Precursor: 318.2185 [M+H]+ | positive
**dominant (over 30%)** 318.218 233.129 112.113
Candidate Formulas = C18H27N3O2 (+2.8 ppm), C8H25F2N9O2 (+4.1 ppm), C11H24FN9O (+7.7 ppm); 13 CHNOPSFCl formulas within 10 ppm
Formula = C18H27N3O2
Precursor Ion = C18H28N3O2+
Fragments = 233.129 C13H17N2O2+; 112.113 C7H14N+
Rdbe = 7
Name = phenyl 4-[2-(piperidin-1-yl)ethyl]piperazine-1-carboxylate
Smiles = O=C(Oc1ccccc1)N1CCN(CCN2CCCCC2)CC1
Instrument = Bruker timsTOF Pro 2
Collision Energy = 20 eV
Ccs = 168.2
